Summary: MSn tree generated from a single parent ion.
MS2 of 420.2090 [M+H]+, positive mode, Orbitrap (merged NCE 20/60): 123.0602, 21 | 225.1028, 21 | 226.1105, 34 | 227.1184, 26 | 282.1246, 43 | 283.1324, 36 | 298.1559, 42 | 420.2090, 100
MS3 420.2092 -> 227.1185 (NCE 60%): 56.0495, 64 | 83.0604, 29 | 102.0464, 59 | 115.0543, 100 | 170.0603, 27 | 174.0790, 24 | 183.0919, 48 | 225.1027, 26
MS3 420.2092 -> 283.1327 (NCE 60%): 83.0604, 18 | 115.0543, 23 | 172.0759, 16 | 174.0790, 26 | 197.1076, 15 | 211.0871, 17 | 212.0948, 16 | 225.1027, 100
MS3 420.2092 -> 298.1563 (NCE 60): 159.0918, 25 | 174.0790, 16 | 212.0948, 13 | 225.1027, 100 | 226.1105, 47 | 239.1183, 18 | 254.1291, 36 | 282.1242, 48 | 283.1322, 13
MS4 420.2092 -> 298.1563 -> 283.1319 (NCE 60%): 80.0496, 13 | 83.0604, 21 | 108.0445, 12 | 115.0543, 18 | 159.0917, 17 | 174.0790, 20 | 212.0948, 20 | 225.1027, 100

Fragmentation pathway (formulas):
C25H27FN3O2+ -(C9H10F)-> C16H17N3O2+
C25H27FN3O2+ -(C8H7F)-> C17H20N3O2+ -(CH3)-> C16H17N3O2+
formula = C25H26FN3O2
class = Imidazoles
smiles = COc1cc(C=C2CCCN(C(C)c3ccc(F)cc3)C2=O)ccc1-n1cnc(C)c1
